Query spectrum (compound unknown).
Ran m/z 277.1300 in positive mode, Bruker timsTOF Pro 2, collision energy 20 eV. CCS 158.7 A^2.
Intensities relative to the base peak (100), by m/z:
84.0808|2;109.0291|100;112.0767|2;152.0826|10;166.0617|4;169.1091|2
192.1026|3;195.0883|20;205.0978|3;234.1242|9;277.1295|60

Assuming [M+H]+, subtracting the adduct gives 277.1300 - 1.0073 = 276.1227 Da for the neutral.
How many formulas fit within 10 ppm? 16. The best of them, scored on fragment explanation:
C13H16N4O3 +1.7 ppm, 100%
C11H21N2O4P -4.2 ppm, 96%
C8H17ClN8O +4.8 ppm, 100%
Parsimony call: C13H16N4O3 (+1.7 ppm, RDBE 8) beats C8H17ClN8O, which covers the fragments equally but needs more heteroatom kinds.
Key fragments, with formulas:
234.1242 C12H16N3O2+, loss of isocyanic acid (CHNO)
195.0883 C8H11N4O2+, loss of C5H6O
192.1026 C11H14NO2+, loss of C2H3N3O
166.0617 C7H8N3O2+, loss of C6H9NO
152.0826 C7H10N3O+, loss of C6H7NO2
109.0291 C6H5O2+, loss of C7H12N4O
Observed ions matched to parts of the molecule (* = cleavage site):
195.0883 *C(=O)N1CCCC(c2nnc(N)o2)C1
192.1026 *C1CCCN(C(=O)c2ccoc2C)C1
109.0291 *C(=O)c1ccoc1C
Formula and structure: C13H16N4O3; C1C(c2nnc(N)o2)CCCN1C(=O)c1ccoc1C
